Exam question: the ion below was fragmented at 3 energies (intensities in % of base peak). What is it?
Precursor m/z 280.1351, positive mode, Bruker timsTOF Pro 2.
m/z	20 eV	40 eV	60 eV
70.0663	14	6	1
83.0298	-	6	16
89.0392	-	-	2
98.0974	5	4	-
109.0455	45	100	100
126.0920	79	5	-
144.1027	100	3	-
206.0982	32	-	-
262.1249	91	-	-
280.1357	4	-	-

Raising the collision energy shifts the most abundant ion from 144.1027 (C7H14NO2+) to 109.0455 (C7H6F+).
Adduct: [M+H]+
Formula: C15H18FNO3
Smiles: CC(CN(C(=O)Cc1ccccc1F)C1CC1)C(=O)O
Name: 3-[N-cyclopropyl-2-(2-fluorophenyl)acetamido]-2-methylpropanoic acid
